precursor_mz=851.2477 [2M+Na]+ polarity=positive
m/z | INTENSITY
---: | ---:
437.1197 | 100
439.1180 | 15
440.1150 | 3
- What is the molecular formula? C19H22N6OS2
- Instrument: Bruker timsTOF Pro 2
- CE: 20 eV
- Collision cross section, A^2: 276.2
